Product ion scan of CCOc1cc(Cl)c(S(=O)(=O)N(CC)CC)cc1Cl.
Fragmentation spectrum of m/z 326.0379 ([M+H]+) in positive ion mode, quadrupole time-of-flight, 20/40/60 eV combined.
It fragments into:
MAJOR: 72.081 [C4H10N+] 132.961 [C5H3Cl2+] 176.951 188.987 [C8H7Cl2O+] 252.949 [C8H7Cl2O3S+] 326.038 [C12H18Cl2NO3S+]
MODERATE: 96.984 125.016 [C7H6Cl+] 148.956 160.956 [C6H3Cl2O+]
Collision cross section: 166.1
